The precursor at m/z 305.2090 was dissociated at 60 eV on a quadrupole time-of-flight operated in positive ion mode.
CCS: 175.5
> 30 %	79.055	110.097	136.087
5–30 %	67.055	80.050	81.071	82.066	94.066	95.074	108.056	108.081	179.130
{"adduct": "[M+H]+", "precursor_ion": "C15H25N6O+", "formula": "C15H24N6O", "smiles": "CC(C)(C)c1nc(CN2CCCC(Cn3cncn3)C2)no1"}
